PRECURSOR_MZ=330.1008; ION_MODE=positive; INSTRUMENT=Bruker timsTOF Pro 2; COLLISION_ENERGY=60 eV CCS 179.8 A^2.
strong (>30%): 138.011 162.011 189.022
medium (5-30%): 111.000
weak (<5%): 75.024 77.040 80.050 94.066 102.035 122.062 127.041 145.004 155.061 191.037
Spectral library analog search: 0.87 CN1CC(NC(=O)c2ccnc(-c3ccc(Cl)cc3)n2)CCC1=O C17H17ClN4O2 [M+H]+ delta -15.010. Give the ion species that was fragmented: [M+H]+. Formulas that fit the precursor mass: C17H16ClN3O2 (+1.3 ppm), C14H17ClFN3O3 (-2.2 ppm), C12H14ClF2N7 (-9.7 ppm); 61 CHNOPSFCl formulas within 10 ppm. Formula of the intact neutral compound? C17H16ClN3O2. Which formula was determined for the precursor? C17H17ClN3O2+. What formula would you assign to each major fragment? 189.022 C10H6ClN2+, 111.000 C6H4Cl+, 102.035 C7H4N+. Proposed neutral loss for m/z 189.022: C7H11NO2. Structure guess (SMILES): O=C(c1ccnc(-c2ccc(Cl)cc2)n1)N1CC(O)C2(CC2)C1.
